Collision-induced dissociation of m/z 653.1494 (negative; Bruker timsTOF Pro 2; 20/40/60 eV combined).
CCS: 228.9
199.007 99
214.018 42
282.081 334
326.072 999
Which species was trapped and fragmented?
[2M-H]-
Proposed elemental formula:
C14H17NO6S
Major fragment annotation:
282.081 C13H16NO4S-, 214.018 C8H8NO4S-, 199.007 C8H7O4S-
SMILES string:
O=C(O)C1CCN(S(=O)(=O)c2ccc3c(c2)OCCO3)CC1
Q: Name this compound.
1-(2,3-dihydro-1,4-benzodioxine-6-sulfonyl)piperidine-4-carboxylic acid
